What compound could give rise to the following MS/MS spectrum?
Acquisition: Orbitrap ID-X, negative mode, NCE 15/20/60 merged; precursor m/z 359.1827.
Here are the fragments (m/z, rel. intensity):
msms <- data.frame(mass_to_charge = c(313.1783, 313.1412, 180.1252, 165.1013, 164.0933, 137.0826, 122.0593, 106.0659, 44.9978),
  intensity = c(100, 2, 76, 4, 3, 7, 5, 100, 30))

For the [M+HCOO]- case the neutral comes to 359.1827 - 44.9982 = 314.1845 Da.
Accurate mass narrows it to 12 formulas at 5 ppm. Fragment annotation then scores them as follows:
C16H30N2S2 -1.7 ppm, 41%
C16H22N6O -3.2 ppm, 100%
C8H24ClFN10 -4.1 ppm, 43%
The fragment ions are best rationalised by C16H22N6O (delta -3.2 ppm, RDBE 9).
Assigned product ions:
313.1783 C16H21N6O-, loss of formic acid from the adduct (CH2O2)
180.1252 C8H14N5-, loss of C9H9NO3
165.1013 C7H11N5-, loss of C10H12NO3
137.0826 C6H9N4-, loss of C11H14N2O3
106.0659 C7H8N-, loss of C10H15N5O3
Portions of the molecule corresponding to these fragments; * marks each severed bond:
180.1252 *Nc1cnc(N(C)C)nc1N(C)C
106.0659 *Nc1ccccc1C
Verdict: Cc1ccccc1NC(=O)Nc1cnc(N(C)C)nc1N(C)C (formula C16H22N6O).
